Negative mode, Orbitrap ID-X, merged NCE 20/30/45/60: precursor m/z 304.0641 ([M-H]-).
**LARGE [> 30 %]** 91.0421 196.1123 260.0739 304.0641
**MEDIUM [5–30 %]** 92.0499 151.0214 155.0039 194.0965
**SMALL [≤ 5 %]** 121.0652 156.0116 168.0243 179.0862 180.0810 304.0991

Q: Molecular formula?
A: C15H15NO4S
Q: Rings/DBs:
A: 9
Q: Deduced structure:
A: Cc1ccc(C)c(S(=O)(=O)Nc2ccccc2C(=O)O)c1
